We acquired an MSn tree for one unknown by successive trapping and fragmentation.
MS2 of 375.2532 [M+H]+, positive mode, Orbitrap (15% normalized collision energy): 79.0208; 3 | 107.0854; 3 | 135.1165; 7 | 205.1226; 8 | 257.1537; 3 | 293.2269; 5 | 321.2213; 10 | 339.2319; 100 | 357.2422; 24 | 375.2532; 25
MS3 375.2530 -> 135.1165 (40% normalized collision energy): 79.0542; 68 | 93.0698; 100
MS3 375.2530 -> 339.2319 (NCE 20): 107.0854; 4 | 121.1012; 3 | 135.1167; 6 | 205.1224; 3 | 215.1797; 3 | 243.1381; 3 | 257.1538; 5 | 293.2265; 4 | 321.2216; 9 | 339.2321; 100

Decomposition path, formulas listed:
C23H35O4+ -(C13H20O4)-> C10H15+
C23H35O4+ -(H4O2)-> C23H31O2+
1. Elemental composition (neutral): C23H34O4
2. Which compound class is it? Steroids and steroid derivatives / Steroid lactones
3. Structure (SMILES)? CC12CCC(O)CC1CCC1C2CCC2(C)C(C3=CC(=O)OC3)CCC12O
4. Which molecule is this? Uzarigenin
